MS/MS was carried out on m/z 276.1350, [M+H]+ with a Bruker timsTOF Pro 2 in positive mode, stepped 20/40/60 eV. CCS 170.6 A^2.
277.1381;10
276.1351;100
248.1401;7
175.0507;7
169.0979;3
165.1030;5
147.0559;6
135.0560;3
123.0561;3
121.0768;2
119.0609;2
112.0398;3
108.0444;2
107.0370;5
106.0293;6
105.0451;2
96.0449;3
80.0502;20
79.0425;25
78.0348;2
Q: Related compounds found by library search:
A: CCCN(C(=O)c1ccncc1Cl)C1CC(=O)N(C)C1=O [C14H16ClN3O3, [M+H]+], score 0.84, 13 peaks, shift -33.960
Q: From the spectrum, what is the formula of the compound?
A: C14H17N3O3
Q: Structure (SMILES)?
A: CCCN(C(=O)c1ccncc1)C1CC(=O)N(C)C1=O
